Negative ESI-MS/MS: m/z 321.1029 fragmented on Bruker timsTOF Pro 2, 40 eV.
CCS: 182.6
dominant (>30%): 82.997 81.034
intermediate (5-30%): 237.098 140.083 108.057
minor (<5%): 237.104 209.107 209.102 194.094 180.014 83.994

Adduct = [M-H]-
Neutral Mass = 322.1100
Precursor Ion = C14H17N4O3S-
Fragments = 237.098 C10H13N4O3-; 140.083 C6H10N3O-; 108.057 C5H6N3-; 82.997 C4H3S-
Formula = C14H18N4O3S
Rdbe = 8
Groups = amide, methoxy, thiophene, pyrazole
Smiles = COCCn1ccc(NC(=O)C(C)NC(=O)c2cccs2)n1
Name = N-[1-(2-methoxyethyl)-1H-pyrazol-3-yl]-2-[(thiophen-2-yl)formamido]propanamide
